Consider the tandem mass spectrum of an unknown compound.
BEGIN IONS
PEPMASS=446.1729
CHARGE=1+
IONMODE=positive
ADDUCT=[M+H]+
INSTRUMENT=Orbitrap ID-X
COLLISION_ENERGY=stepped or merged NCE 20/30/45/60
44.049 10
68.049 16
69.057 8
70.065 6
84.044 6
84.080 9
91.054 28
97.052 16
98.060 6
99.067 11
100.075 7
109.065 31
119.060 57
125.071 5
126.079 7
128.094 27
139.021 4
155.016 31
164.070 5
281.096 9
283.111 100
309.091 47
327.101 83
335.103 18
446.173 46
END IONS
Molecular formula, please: C22H27N3O5S. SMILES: CCOc1ccccc1NC(=O)N1CC2CN(S(=O)(=O)c3ccc(C)cc3)CC(C1)O2.
